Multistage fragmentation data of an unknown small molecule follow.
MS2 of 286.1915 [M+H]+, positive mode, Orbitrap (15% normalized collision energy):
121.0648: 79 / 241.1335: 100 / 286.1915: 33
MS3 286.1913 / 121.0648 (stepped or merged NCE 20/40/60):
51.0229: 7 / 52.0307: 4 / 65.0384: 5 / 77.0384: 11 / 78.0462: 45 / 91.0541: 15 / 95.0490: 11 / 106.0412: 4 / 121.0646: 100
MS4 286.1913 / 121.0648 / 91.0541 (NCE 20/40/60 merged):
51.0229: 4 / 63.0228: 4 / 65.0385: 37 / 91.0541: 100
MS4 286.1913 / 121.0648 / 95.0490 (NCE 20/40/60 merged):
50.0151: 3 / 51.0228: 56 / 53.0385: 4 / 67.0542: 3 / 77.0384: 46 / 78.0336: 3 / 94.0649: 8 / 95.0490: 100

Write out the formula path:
C17H24N3O+, minus C9H15N3 gives C8H9O+, minus CH2O gives C7H7+
C17H24N3O+, minus C9H15N3 gives C8H9O+, minus C2H2 gives C6H7O+
Write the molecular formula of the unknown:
C17H23N3O
Chemical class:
Benzylamines
Output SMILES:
COc1ccc(CN(CCN(C)C)c2ccccn2)cc1
Any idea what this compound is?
Mepyramine
